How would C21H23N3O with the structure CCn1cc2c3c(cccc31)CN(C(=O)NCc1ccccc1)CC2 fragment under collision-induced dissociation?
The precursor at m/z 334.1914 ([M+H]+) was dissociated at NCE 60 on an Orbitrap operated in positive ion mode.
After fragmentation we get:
strong (>30%): 172.1123 [C12H14N+]
medium (5-30%): 91.0539 [C7H7+] 133.0646 143.0728 [C10H9N+] 144.0807 [C10H10N+] 145.0883 [C10H11N+] 146.0963 [C10H12N+] 158.0965 [C11H12N+] 174.1279 [C12H16N+] 184.1123 [C13H14N+] 198.0790 [C12H10N2O+] 201.1393 [C13H17N2+] 227.1183 [C14H15N2O+]
weak (<5%): 56.0492 [C3H6N+] 105.0696
